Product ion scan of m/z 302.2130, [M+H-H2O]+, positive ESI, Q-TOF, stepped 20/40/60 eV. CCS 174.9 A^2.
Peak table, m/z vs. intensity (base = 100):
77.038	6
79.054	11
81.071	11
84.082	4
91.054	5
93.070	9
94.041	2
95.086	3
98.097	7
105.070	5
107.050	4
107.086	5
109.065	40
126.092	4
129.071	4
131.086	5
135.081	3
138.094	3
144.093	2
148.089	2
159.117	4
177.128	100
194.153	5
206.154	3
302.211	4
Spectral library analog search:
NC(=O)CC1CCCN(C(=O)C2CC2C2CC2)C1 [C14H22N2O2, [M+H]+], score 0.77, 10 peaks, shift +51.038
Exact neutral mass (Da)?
319.2147
Which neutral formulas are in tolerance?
C19H29NO3 (+4.8 ppm), C17H31F2NS (+5.5 ppm), C13H30N5O2P (+8.1 ppm); 11 CHNOPSFCl formulas within 10 ppm
Neutral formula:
C19H29NO3
Give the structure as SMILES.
CCc1ccc(C2CC(C)CCN2C(=O)CC2(O)CCCC2)o1
Putative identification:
1-[2-(5-ethylfuran-2-yl)-4-methylpiperidin-1-yl]-2-(1-hydroxycyclopentyl)ethan-1-one
